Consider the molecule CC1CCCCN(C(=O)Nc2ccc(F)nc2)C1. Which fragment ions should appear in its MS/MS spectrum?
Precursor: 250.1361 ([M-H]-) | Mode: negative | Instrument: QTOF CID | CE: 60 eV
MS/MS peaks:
Tall [>30%]:
89.015; 109.021; 137.016
Medium [5-30%]:
65.999; 111.038; 117.009
